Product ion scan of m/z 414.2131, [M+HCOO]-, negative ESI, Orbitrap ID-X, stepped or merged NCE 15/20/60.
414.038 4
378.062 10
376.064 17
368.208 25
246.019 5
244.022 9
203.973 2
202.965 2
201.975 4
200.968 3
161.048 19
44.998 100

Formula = C20H27N5O2
Class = Quinolines and derivatives / Quinolones and derivatives
Smiles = O=C1CCc2cc(OCCCCc3nnnn3C3CCCCC3)ccc2N1
Name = cilostazol
